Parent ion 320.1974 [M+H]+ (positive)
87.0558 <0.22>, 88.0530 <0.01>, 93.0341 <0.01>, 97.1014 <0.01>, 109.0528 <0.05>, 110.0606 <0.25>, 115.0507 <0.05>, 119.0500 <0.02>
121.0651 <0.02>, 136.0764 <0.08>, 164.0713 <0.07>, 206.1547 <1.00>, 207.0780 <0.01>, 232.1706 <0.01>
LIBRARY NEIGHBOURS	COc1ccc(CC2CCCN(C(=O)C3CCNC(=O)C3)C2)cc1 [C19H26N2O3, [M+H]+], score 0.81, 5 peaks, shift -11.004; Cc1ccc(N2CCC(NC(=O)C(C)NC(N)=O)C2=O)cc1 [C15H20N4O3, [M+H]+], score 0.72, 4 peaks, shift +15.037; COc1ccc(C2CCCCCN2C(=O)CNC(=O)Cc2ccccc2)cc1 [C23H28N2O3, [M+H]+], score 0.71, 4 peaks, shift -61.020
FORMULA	C17H25N3O3
FRAGMENTS	206.1547 C13H20NO+, 110.0606 C6H8NO+, 87.0558 C3H7N2O+
RDBE	7
SMILES	CC(NC(N)=O)C(=O)Nc1ccc(OCC2CCCCC2)cc1
INSTRUMENT	Bruker timsTOF Pro 2
COLLISION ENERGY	40 eV
CCS	191.7
